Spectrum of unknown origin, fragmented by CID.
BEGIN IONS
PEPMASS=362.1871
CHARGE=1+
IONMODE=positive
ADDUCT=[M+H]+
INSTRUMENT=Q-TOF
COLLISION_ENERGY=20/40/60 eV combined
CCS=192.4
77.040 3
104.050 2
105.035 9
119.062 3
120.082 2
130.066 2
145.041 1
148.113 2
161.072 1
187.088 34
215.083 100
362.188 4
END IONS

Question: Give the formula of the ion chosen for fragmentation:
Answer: C22H24N3O2+
Question: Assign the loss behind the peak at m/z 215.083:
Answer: C10H13N
Question: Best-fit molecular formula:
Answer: C22H23N3O2
Question: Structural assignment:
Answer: Cc1cccc2c1N(C(=O)CCCc1nnc(-c3ccccc3)o1)CCC2
Question: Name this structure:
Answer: 1-(8-methyl-1,2,3,4-tetrahydroquinolin-1-yl)-4-(5-phenyl-1,3,4-oxadiazol-2-yl)butan-1-one
